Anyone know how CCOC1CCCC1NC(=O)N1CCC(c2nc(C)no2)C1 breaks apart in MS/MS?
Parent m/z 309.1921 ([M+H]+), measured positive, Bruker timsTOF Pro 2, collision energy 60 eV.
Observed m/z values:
67.055[26] (C5H7+), 68.051[22] (C4H6N+), 69.034[33] (C4H5O+), 69.046[16] (C3H5N2+), 70.066[36] (C4H8N+), 78.034[25] (C5H4N+), 80.050[30] (C5H6N+), 81.035[30] (C5H5O+), 82.030[36] (C4H4NO+), 82.053[12] (C4H6N2+), 83.025[100] (C3H3N2O+), 94.054[12] (C5H6N2+), 95.061[12] (C5H7N2+), 96.045[29] (C5H6NO+), 97.077[18] (C5H9N2+), 98.061[22] (C5H8NO+), 109.077[9] (C6H9N2+), 125.072[81] (C6H9N2O+), 137.072[11] (C7H9N2O+), 180.077[19] (C8H10N3O2+)
